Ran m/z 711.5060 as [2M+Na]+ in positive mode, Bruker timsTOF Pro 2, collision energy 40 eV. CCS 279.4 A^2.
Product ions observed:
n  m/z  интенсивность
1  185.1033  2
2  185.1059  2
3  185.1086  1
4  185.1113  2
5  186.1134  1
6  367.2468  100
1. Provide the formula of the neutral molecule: C20H32N4O
2. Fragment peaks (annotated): 367.2468 C20H32N4NaO+
3. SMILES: Cc1cccc(C2CCCN2C(=O)NC2CCC(CN(C)C)CC2)n1
